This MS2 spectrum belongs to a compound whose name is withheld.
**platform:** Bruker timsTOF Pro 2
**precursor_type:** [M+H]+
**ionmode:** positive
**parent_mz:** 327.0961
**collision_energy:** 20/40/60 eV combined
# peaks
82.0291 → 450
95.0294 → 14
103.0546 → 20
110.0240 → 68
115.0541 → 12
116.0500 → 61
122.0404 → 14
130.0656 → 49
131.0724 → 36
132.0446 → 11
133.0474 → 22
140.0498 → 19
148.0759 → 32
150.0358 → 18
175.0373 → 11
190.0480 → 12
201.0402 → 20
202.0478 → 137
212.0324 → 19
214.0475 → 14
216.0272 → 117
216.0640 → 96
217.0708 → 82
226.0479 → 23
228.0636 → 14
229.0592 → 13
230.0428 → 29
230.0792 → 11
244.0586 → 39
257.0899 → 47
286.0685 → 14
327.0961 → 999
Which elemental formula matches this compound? C15H13F3N2O3. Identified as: 1-(3-methyl-1,2-oxazole-5-carbonyl)-6-(trifluoromethoxy)-1,2,3,4-tetrahydroquinoline. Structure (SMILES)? Cc1cc(C(=O)N2CCCc3cc(OC(F)(F)F)ccc32)on1.
